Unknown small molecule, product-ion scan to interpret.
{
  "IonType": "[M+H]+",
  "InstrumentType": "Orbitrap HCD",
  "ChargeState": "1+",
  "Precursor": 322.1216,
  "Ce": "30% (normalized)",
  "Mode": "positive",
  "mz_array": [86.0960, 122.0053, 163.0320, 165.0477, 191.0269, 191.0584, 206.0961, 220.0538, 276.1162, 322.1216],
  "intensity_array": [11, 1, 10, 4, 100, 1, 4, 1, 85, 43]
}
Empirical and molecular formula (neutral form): C15H19N3O3S. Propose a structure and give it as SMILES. c1(C)nc(-n2cccc2)sc1C(=O)NC(CC(C)C)C(=O)O. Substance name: EiM08-09945.
